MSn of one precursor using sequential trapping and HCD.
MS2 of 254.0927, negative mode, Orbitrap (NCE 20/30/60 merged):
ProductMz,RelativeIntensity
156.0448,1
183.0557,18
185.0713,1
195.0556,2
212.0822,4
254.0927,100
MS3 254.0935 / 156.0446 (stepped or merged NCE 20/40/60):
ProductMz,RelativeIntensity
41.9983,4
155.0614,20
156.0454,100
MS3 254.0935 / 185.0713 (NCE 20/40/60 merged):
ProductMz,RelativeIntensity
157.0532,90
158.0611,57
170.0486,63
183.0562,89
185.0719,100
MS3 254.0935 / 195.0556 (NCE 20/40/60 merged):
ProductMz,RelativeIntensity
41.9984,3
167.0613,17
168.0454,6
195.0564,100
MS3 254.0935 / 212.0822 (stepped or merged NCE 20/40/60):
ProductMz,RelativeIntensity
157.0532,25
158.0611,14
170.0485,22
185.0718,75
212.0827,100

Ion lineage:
C14H12N3O2-, minus C4H6N2O gives C10H6NO-
C14H12N3O2-, minus C3H3NO gives C11H9N2O-
C14H12N3O2-, minus C2H5NO gives C12H7N2O-
C14H12N3O2-, minus C2H2O gives C12H10N3O-
adduct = [M-H]-
formula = C14H13N3O2
smiles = CC(=O)N1CC(C#N)C2(C1)C(=O)Nc1ccccc12
